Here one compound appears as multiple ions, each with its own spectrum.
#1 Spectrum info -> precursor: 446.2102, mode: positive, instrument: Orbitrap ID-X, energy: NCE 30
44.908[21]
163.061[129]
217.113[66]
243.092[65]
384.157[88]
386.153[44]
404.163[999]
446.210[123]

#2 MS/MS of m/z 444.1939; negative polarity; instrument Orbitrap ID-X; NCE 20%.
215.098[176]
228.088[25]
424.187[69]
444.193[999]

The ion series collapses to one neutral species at 445.2029 from 446.2102 as [M+H]+; 445.2012 from 444.1939 as [M-H]-.
1. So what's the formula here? C24H24FN7O
2. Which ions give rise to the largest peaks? from the [M+H]+ precursor, 404.163 C21H19FN7O+; 386.153 C21H17FN7+; 384.157 C21H18N7O+; 243.092 C14H12FN2O+; 217.113 C13H14FN2+
3. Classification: Imidazoles
4. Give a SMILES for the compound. Cc1cc(F)c(C(=O)Nc2cccc(-c3nncn3C(C)C)n2)cc1-n1cnc(C2CC2)c1
5. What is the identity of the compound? Selonsertib
